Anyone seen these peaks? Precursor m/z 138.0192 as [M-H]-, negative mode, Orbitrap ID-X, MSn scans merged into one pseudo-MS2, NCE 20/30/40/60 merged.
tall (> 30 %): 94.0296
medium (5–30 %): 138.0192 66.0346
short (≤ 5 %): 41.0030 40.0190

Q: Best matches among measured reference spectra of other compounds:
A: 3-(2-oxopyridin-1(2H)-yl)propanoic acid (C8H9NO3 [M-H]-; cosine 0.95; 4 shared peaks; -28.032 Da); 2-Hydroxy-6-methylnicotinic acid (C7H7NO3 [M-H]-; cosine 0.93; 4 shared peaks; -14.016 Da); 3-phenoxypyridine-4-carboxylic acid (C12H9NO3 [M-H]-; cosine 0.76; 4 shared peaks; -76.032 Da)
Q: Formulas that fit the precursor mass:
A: C4H7F2NS (-1.8 ppm), C6H5NO3 (-3.4 ppm)
Q: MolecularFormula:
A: C6H5NO3
Q: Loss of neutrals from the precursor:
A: CO2 (carbon dioxide) to 94.0296
Q: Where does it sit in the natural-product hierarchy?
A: Amino acids and Peptides; Small peptides
Q: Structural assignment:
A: O=C(O)c1ncccc1O
Q: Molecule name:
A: 3-HYDROXYPICOLINIC ACID
Q: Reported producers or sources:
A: Streptomyces virginiae, Aloe africana
